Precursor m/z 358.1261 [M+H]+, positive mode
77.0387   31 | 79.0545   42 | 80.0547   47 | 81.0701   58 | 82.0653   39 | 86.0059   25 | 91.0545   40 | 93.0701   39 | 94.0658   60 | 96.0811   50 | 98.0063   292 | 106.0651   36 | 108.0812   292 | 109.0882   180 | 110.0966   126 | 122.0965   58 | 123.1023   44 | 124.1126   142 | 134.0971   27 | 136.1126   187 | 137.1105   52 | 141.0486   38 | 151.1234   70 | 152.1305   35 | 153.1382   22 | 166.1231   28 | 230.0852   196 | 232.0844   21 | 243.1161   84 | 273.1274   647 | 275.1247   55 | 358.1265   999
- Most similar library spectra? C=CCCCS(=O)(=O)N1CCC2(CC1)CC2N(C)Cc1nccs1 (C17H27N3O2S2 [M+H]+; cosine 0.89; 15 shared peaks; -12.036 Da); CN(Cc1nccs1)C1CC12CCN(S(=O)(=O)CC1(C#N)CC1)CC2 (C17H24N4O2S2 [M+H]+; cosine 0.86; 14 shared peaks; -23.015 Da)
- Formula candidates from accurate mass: C15H23N3O3S2 (+2.1 ppm), C12H16FN7O5 (-2.4 ppm), C14H19N3O8 (+4.5 ppm); 81 CHNOPSFCl formulas within 10 ppm
- Formula: C15H23N3O3S2
- Top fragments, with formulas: 273.1274 C12H21N2O3S+, 230.0852 C10H16NO3S+, 136.1126 C9H14N+, 124.1126 C8H14N+, 110.0966 C7H12N+, 109.0882 C7H11N+, 108.0812 C7H10N+, 98.0063 C4H4NS+
- Structure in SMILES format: O1CC(S(=O)(=O)N2CCC3(CC2)CC3N(C)Cc2nccs2)C1
- Instrument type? Bruker timsTOF Pro 2
- Which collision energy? stepped 20/40/60 eV
- Collision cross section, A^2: 175.7
